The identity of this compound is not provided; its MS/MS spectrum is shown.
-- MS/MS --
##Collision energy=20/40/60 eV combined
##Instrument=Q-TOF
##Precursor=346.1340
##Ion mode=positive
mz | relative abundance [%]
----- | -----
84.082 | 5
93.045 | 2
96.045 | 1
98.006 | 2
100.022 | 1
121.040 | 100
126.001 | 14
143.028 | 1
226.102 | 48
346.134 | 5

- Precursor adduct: [M+H]+
- Monoisotopic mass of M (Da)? 345.1259
- Product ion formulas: 226.102 C10H16N3OS+; 126.001 C5H4NOS+; 121.040 C6H5N2O+; 84.082 C5H10N+
- Which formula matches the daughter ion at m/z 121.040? C6H5N2O+
- Neutral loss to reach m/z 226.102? C6H4N2O
- Formula: C16H19N5O2S
- Functional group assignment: amide, urea, pyridine, piperidine, thiazole
- Putative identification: 4-(4-methyl-1,3-thiazole-5-amido)-N-(pyridin-4-yl)piperidine-1-carboxamide
- Assigned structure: C1(NC(=O)c2scnc2C)CCN(C(=O)Nc2ccncc2)CC1
